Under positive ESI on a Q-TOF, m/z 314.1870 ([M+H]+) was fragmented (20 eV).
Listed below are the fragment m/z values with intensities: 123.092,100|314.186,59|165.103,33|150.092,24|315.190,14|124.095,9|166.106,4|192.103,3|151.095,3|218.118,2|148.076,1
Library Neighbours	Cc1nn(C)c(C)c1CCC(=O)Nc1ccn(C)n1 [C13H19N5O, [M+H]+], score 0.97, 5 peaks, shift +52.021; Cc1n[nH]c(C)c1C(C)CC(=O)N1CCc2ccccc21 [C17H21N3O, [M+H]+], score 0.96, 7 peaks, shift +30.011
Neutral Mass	313.1790
Candidate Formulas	C13H26F3N3S (-0.7 ppm), C10H25ClFN7O (+1.3 ppm), C18H23N3O2 (+2.2 ppm); 25 CHNOPSFCl formulas within 10 ppm
Formula	C18H23N3O2
Precursor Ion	C18H24N3O2+
Smiles	c1c(OC)ccc2c1CCN2C(=O)CC(C)c1c(C)n[nH]c1C
